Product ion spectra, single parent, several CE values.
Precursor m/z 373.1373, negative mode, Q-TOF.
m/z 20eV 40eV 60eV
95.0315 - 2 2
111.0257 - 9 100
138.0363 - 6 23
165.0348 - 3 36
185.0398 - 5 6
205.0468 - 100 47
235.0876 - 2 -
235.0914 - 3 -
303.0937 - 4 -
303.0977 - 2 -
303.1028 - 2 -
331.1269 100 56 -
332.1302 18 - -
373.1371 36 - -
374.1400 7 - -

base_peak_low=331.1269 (C18H17F2N2O2-); base_peak_high=111.0257 (C6H4FO-)
{"adduct": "[M-H]-", "fragments": "331.1269 C18H17F2N2O2-, 205.0468 C12H7F2O-, 165.0348 C12H5O-, 138.0363 C7H5FNO-, 111.0257 C6H4FO-", "formula": "C20H20F2N2O3", "smiles": "CC(=O)N1CCCC1C(=O)NCc1ccc(Oc2ccccc2F)c(F)c1", "name": "(2R)-1-acetyl-N-{[3-fluoro-4-(2-fluorophenoxy)phenyl]methyl}pyrrolidine-2-carboxamide"}
